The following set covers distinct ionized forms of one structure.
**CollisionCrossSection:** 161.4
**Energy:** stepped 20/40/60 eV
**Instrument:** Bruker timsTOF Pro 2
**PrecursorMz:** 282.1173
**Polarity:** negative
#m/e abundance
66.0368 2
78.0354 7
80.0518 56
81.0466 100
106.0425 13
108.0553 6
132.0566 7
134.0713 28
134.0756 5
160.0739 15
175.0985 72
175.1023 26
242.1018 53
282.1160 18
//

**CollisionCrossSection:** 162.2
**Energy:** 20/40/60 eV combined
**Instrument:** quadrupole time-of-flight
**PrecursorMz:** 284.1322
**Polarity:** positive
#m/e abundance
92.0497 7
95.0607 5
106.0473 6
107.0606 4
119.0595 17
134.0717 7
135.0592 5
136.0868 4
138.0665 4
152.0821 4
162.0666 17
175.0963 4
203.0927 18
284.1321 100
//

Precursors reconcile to 283.1246 from 282.1173 as [M-H]-; 283.1249 from 284.1322 as [M+H]+.
{"formula": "C12H15F2N5O", "fragments": "from the [M-H]- precursor, 175.0985 C9H11N4-, 134.0713 C7H8N3-, 132.0566 C7H6N3-, 108.0553 C5H6N3-, 78.0354 C5H4N-", "smiles": "Cc1nn(C)c(-n2ccnc2C)c1C(=O)NCC(F)F"}
